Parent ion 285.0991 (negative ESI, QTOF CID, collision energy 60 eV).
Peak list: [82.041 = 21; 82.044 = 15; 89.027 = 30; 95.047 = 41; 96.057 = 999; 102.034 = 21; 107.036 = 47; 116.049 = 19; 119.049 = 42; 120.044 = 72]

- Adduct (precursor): [M-H]-
- Monoisotopic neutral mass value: 286.1066
- Elemental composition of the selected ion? C14H13N4O3-
- Determine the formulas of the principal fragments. 120.044 C7H6NO-; 107.036 C4H3N4-; 96.057 C4H6N3-
- formula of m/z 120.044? C7H6NO-
- Which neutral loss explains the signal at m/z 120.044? C7H7N3O2
- What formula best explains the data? C14H14N4O3
- Degrees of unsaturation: 10
- Detected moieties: carboxylic acid, amide, benzene ring
- In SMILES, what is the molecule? n12c(C)nnc1CN(C(=O)c1cccc(C(=O)O)c1)CC2
